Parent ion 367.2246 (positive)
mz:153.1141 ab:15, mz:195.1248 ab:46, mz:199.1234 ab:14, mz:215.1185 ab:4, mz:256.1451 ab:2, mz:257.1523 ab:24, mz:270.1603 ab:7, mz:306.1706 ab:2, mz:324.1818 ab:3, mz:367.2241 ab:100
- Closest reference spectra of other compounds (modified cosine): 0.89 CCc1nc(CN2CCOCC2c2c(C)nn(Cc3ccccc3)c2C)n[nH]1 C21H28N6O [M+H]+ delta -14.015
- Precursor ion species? [M+H]+
- Exact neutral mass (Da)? 366.2168
- Suggest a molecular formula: C20H26N6O
- Top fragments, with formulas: 257.1523 C13H17N6+, 195.1248 C9H15N4O+, 153.1141 C7H13N4+
- Deduced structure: CCc1nc(CN2CCOCC2c2c(C)nn(-c3ccccc3)c2C)n[nH]1
- Which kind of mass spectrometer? Bruker timsTOF Pro 2
- Collision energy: 20 eV
- CCS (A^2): 191.4
